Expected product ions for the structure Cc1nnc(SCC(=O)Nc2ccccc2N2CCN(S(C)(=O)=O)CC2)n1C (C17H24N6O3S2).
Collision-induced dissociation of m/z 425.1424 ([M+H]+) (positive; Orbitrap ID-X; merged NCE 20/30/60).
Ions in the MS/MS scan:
<mz>42.0337 69.0443 72.0804 119.0600 119.0725 133.0756 142.0429 147.0913 150.0579 161.0705 170.0379 173.0705 174.1023 175.0862 188.1179 189.1256 256.1109 268.1107 296.1062 425.1421</mz>
<h>0.06 0.35 0.15 0.03 0.03 0.05 0.20 0.10 0.05 0.13 0.96 0.03 0.04 0.07 0.04 0.04 0.03 0.03 1.00 0.23</h>
<ion>"C2H4N+" "" "C4H10N+" "C7H7N2+" "C8H9N+" "C8H9N2+" "C5H8N3S+" "C9H11N2+" "C5H12NO2S+" "C9H9N2O+" "C6H8N3OS+" "" "C10H12N3+" "C10H11N2O+" "C11H14N3+" "C11H15N3+" "C11H18N3O2S+" "C12H18N3O2S+" "C13H18N3O3S+" "C17H25N6O3S2+"</ion>
